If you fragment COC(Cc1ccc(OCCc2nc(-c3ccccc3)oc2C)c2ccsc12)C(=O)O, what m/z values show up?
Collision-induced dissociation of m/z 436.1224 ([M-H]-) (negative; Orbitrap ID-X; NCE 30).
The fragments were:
44.998[2],
175.022[100],
404.095[30]
